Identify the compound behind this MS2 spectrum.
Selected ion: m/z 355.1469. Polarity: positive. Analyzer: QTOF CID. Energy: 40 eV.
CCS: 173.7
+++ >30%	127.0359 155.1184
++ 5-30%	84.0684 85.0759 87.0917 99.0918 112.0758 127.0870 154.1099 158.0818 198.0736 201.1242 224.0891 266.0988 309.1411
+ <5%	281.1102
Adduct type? [M+H]+
Mass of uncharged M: 354.1391
Ion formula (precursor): C17H21F2N2O4+
Give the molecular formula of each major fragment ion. 201.1242 C9H17N2O3+; 155.1184 C8H15N2O+; 127.0359 C7H5F2+
Interpret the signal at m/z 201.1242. C9H17N2O3+
Going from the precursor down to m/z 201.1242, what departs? C8H4F2O
Which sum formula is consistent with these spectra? C17H20F2N2O4
Hydrogen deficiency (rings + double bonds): 8
What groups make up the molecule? carboxylic acid; amide; tertiary amine; benzene ring; piperazine; aryl fluoride
Give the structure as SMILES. O=C(Cc1ccc(F)c(F)c1)N1CCN(C2(C(=O)O)CCOC2)CC1
